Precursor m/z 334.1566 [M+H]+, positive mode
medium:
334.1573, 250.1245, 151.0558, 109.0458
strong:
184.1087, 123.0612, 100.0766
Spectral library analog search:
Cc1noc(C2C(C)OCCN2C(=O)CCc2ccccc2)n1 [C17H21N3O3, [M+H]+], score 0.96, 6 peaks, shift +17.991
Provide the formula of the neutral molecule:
C17H20FN3O3
Formula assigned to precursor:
C17H21FN3O3+
Structurally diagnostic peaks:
109.0458 = fluorobenzyl, 100.0766 = methylene-morpholinium
Which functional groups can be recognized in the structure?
amide; benzene ring; morpholine; aryl fluoride
Structure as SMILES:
Cc1noc(C2C(C)OCCN2C(=O)CCc2ccc(F)cc2)n1
Instrument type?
Bruker timsTOF Pro 2
Energy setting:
20 eV
CCS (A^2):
167.4
